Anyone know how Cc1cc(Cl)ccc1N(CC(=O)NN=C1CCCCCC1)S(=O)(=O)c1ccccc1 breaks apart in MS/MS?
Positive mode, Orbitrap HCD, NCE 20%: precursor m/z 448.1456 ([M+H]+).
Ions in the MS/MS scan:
- 30-100%: 197.0476 307.1448
- 5-30%: 112.1120 448.1459
- 0-5%: 111.1041 167.1180 196.0400 263.1307
